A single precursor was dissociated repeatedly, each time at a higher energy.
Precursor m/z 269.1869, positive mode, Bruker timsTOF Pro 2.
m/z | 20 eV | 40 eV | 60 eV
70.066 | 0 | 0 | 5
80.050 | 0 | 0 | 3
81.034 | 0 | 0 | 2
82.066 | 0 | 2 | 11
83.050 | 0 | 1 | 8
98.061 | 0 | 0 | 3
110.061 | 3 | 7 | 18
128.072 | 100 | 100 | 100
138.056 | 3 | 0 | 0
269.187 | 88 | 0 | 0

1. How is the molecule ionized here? [M+H]+
2. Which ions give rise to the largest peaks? 128.072 C6H10NO2+, 110.061 C6H8NO+, 82.066 C5H8N+
3. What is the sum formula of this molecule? C14H24N2O3
4. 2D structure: CC1CCC(NC(=O)CN2CCC(C(=O)O)C2)CC1
